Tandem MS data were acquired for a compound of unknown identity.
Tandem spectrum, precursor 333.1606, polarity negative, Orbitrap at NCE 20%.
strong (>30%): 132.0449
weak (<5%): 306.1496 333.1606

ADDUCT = [M-H]-
NEUTRAL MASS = 334.1681
PRECURSOR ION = C21H21N2O2-
FRAGMENTS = 306.1496 C20H20NO2-; 132.0449 C8H6NO-
NEUTRAL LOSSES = CHN (hydrogen cyanide) to 306.1496
FORMULA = C21H22N2O2
RDBE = 12
GROUPS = amide; nitrile; benzene ring
SMILES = C1CCC(C(=O)Nc2cccc(COc3ccc(CC#N)cc3)c2)C1
